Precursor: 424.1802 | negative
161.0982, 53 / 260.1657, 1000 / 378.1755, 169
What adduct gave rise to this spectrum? [M+HCOO]-. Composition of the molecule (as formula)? C20H29NO4S. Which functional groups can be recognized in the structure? amide, sulfone, benzene ring. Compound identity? N-butyl-N-(1,1-dioxo-1lambda6-thiolan-3-yl)-2,2-dimethyl-3,4-dihydro-2H-1-benzopyran-4-carboxamide. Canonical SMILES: CCCCN(C(=O)C1CC(C)(C)Oc2ccccc21)C1CCS(=O)(=O)C1. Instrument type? Bruker timsTOF Pro 2. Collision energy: 20 eV. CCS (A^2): 201.8.
